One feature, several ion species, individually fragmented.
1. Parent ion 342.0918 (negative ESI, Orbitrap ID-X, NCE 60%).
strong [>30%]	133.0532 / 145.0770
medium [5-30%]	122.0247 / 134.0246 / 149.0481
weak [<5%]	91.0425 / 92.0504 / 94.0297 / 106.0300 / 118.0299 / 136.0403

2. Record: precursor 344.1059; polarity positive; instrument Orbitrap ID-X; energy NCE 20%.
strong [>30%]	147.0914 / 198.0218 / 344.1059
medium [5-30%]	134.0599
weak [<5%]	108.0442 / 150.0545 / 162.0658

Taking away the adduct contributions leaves 343.0991 from 342.0918 as [M-H]-, 343.0986 from 344.1059 as [M+H]+.
{"formula": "C17H17N3O3S", "fragments": "from the [M+H]+ precursor, 198.0218 C8H8NO3S+, 147.0914 C9H11N2+, 134.0599 C8H8NO+", "smiles": "CC(=O)Nc1ccc(S(=O)(=O)n2cnc3cc(C)c(C)cc32)cc1"}
